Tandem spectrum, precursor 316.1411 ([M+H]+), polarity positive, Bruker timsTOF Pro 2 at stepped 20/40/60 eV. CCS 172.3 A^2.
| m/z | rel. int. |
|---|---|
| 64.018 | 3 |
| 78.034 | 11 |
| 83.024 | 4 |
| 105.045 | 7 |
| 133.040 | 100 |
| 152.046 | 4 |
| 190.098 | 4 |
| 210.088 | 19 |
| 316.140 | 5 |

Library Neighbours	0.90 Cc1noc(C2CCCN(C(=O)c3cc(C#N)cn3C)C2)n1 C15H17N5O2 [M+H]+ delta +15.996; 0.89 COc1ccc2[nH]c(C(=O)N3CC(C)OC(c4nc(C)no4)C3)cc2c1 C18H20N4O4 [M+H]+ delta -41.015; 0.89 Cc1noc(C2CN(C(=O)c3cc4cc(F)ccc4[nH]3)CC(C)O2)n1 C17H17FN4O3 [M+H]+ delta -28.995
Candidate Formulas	C9H23Cl2N7O (-0.9 ppm), C15H17N5O3 (+2.2 ppm), C10H18ClN9O (+4.9 ppm), C14H21NO7 (+6.4 ppm), C15H17F4N3 (-6.5 ppm); 36 CHNOPSFCl formulas within 10 ppm
Formula	C15H17N5O3
Fragments	210.088 C9H12N3O3+, 133.040 C7H5N2O+, 78.034 C5H4N+
Groups	amide, nitrile, morpholine
Smiles	Cc1noc(C2CN(C(=O)c3ccc(C#N)n3C)CC(C)O2)n1
